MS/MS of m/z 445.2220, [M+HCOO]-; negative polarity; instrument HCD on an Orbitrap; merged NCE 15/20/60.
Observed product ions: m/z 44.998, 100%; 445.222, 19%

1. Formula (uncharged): C24H32O5
2. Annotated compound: deprodone propionate
3. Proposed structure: C(=O)(CC)OC1(C(C)=O)CCC2C3CCC4=CC(=O)C=CC4(C)C3C(O)CC21C
